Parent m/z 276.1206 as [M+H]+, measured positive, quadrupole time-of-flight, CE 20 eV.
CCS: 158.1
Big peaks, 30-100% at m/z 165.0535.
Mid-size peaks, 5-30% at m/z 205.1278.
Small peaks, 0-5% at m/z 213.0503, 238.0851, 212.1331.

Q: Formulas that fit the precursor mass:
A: C11H13N7O2 (+0.9 ppm), C7H18FN3O7 (+1.6 ppm), C7H19ClFN5O3 (-9.9 ppm); 23 CHNOPSFCl formulas within 10 ppm
Q: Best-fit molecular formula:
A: C11H13N7O2
Q: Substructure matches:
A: amide; imide; aniline nitrogen; urea; benzene ring
Q: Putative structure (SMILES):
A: CNC(=O)NC(=O)CNc1cccc(-n2cnnn2)c1
Q: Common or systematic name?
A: 3-methyl-1-(2-{[3-(1H-1,2,3,4-tetrazol-1-yl)phenyl]amino}acetyl)urea
